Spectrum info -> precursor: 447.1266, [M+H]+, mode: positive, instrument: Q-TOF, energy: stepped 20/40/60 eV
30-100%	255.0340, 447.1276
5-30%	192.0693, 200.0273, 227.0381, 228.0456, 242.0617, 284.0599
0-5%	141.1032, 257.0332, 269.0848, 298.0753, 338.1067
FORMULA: C21H23ClN4O3S
SMILES: CS(=O)(=O)NCC1CCCN(C(=O)c2ccc3ncn(-c4ccc(Cl)cc4)c3c2)C1
